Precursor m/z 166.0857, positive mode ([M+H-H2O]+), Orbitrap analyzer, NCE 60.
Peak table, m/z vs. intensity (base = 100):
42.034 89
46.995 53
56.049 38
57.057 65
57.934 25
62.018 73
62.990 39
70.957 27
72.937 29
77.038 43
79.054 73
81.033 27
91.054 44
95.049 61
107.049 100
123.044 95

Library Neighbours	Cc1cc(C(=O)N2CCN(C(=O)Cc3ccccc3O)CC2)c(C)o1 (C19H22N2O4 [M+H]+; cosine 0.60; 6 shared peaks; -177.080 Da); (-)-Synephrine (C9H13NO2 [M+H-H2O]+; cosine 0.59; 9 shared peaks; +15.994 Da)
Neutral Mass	183.0895
Formula	C9H13NO3
Diagnostic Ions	91.054 = benzyl/tropylium, 77.038 = phenyl
Rdbe	4
Class	Benzenoids / Phenols
Np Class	Alkaloids > Tyrosine alkaloids
Name	DL-Adrenaline
Smiles	CNCC(O)c1ccc(O)c(O)c1
Reported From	Vicia faba, Homo sapiens, Hemidesmus indicus
